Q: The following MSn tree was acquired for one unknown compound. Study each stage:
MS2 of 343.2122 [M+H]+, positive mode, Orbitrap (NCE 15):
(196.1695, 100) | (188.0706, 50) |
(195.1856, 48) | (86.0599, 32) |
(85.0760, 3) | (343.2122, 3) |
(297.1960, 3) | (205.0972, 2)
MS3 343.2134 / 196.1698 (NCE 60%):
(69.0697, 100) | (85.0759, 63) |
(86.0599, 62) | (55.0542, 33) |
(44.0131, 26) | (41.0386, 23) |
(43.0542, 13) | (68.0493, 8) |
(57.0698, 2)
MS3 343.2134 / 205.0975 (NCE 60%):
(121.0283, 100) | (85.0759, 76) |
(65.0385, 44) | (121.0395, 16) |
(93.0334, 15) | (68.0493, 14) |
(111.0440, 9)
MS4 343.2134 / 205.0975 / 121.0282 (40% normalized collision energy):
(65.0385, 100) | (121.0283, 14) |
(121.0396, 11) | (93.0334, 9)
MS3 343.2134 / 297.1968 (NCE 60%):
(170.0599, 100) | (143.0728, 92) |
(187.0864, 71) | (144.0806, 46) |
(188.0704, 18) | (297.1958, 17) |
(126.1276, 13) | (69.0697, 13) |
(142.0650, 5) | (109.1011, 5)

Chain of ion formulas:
C19H27N4O2+, minus C7H5N3O gives C12H22NO+
C19H27N4O2+, minus H2N2O gives C19H25N2O+
- Formula: C19H26N4O2
- Suggested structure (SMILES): CC1CCCC(NC(=O)CCCn2nnc3ccccc3c2=O)C1C
